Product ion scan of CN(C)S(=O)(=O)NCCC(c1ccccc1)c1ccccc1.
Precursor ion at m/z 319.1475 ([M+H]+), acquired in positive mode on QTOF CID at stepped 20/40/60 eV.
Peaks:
m/z: 77.0389 rel_int: 36
m/z: 91.0549 rel_int: 57
m/z: 106.0658 rel_int: 16
m/z: 108.0120 rel_int: 32
m/z: 115.0550 rel_int: 14
m/z: 117.0704 rel_int: 28
m/z: 125.0383 rel_int: 2
m/z: 137.0387 rel_int: 100
m/z: 139.0341 rel_int: 6
m/z: 141.0011 rel_int: 16
m/z: 152.0627 rel_int: 16
m/z: 165.0707 rel_int: 17
m/z: 167.0860 rel_int: 42
m/z: 170.0273 rel_int: 13
m/z: 195.1174 rel_int: 14
m/z: 319.1476 rel_int: 30
Collision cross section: 170.3
